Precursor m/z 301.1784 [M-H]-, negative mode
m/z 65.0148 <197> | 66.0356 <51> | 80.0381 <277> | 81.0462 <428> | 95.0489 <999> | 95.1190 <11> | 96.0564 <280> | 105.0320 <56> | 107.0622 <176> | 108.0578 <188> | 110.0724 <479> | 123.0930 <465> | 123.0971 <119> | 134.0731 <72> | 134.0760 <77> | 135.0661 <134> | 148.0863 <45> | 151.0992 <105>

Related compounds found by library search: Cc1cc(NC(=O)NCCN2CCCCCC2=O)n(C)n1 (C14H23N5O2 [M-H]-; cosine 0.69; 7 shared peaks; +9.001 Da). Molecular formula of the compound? C15H22N6O. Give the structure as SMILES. Cc1nnc2n1CC(NC(=O)c1cc(CC(C)C)n[nH]1)CC2. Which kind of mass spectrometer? Bruker timsTOF Pro 2. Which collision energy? 60 eV. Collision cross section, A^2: 186.1.
